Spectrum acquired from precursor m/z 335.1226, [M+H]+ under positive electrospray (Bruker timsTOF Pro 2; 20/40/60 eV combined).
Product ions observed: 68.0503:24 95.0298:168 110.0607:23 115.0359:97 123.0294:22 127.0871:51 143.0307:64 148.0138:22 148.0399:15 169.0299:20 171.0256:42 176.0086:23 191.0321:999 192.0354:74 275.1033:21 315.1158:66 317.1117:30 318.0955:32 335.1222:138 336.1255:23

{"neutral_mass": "334.1140", "precursor_ion": "C14H18F3N2O4+", "fragments": "318.0955 C14H15F3NO4+; 315.1158 C14H17F2N2O4+; 191.0321 C8H6F3O2+; 171.0256 C8H5F2O2+; 143.0307 C7H5F2O+; 127.0871 C6H11N2O+; 115.0359 C6H5F2+", "formula": "C14H17F3N2O4", "rdbe": "6", "smiles": "CCc1occ(C(F)(F)F)c1C(=O)N1CC(O)C(CC(N)=O)C1"}
